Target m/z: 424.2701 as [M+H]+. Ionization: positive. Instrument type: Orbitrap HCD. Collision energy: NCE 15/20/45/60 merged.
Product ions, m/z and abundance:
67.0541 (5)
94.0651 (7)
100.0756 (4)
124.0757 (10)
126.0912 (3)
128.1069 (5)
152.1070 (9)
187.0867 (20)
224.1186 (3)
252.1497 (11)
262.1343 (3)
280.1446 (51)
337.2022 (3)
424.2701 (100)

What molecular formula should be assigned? C24H33N5O2
The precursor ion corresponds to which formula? C24H34N5O2+
Telltale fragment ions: 100.0756 = methylene-morpholinium
Q: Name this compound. 1-[6-(4-METHYLPHENYL)PYRIDAZIN-3-YL]-N-[3-(MORPHOLIN-4-YL)PROPYL]PIPERIDINE-3-CARBOXAMIDE
Structure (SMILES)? Cc1ccc(-c2ccc(N3CCCC(C(=O)NCCCN4CCOCC4)C3)nn2)cc1
